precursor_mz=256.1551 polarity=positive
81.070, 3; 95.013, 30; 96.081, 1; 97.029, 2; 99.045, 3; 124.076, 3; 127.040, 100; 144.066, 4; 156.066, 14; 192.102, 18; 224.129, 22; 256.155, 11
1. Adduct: [M+H]+
2. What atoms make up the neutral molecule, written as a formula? C13H21NO4
3. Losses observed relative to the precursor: CH4O (methanol) to 224.129
4. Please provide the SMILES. C(=O)(OC)C1(C(=O)N2CCC(C)C(OC)C2)CC1
5. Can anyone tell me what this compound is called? methyl 1-(3-methoxy-4-methylpiperidine-1-carbonyl)cyclopropane-1-carboxylate
6. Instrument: Bruker timsTOF Pro 2
7. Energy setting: 20/40/60 eV combined
8. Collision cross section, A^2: 155.6
